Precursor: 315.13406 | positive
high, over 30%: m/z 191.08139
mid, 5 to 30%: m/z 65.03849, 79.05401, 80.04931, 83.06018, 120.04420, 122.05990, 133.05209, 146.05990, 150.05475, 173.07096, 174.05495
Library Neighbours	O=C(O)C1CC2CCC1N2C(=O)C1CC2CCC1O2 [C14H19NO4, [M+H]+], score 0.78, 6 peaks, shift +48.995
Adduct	[M+H]+
Neutral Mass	314.1267
Candidate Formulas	C17H18N2O4 (+0.4 ppm), C15H20F2N2OS (+1.1 ppm), C13H25F2O2PS (-4.2 ppm), C12H27ClN2OS2 (+4.6 ppm); 24 CHNOPSFCl formulas within 5 ppm
Formula	C17H18N2O4
Precursor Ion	C17H19N2O4+
Fragments	191.08139 C10H11N2O2+; 174.05495 C10H8NO2+; 173.07096 C10H9N2O+; 150.05475 C8H8NO2+; 146.05990 C9H8NO+; 133.05209 C8H7NO+; 83.06018 C4H7N2+; 79.05401 C6H7+
Smiles	c1ccc2c(c1)OCC(Cc1noc(C3CC4CCC3O4)n1)O2
Instrument	Orbitrap ID-X, MSn scans merged into one pseudo-MS2
Collision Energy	stepped or merged NCE 20/30/40/60
